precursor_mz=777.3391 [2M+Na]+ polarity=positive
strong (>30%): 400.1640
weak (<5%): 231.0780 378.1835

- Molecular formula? C22H23N3O3
- Write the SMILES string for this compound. CCn1c(=O)c(=O)n(CC(=O)N2c3ccccc3C(C)C2C)c2ccccc21
- MS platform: Bruker timsTOF Pro 2
- Which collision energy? 40 eV
- Collision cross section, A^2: 265.1
